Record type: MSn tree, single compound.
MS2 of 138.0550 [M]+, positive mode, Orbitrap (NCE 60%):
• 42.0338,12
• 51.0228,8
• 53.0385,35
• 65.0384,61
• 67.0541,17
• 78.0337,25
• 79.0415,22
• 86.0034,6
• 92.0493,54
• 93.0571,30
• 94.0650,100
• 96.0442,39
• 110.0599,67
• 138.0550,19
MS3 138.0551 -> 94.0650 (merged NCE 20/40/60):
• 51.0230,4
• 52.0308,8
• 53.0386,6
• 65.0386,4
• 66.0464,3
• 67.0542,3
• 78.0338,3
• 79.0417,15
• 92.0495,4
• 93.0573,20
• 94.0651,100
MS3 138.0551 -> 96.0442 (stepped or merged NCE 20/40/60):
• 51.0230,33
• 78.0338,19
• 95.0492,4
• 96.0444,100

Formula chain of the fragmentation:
C7H8NO2+ -(CO2)-> C6H8N+
C7H8NO2+ -(C2H2O)-> C5H6NO+
1. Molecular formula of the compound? C7H8NO2+
2. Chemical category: Organoheterocyclic compounds > Pyridines and derivatives > Pyridinecarboxylic acids and derivatives
3. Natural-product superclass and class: Alkaloids; Nicotinic acid alkaloids
4. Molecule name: Trigonelline
5. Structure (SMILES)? C(=O)(O)c1ccc[n+](C)c1
6. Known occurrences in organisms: Coffea arabica, Schumanniophyton magnificum, Pisum sativum, Trigonella foenum-graecum and 33 more
